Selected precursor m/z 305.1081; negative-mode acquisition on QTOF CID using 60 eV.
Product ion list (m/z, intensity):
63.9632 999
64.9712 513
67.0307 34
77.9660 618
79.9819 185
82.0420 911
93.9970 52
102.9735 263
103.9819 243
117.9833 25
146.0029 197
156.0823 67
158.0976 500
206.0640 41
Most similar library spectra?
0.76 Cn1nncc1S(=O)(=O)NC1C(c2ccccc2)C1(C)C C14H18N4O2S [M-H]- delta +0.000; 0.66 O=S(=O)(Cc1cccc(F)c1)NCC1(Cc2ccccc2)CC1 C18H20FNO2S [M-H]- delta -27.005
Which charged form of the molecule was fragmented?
[M-H]-
What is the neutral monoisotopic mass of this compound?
306.1150
Which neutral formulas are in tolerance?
C14H18N4O2S (+1.1 ppm), C11H22ClF3N2S (+3.1 ppm), C11H16F6N2O (-4.3 ppm), C7H21ClFN6O2P (+5.7 ppm), C7H18F3N6O2P (-8.9 ppm); 43 CHNOPSFCl formulas within 10 ppm
Formula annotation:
C14H18N4O2S
Assign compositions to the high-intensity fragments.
158.0976 C11H12N-, 82.0420 C3H4N3-, 77.9660 NO2S-, 64.9712 HO2S-, 63.9632 O2S-
Top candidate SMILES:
Cn1nncc1S(=O)(=O)NCC1CCCc2ccccc21
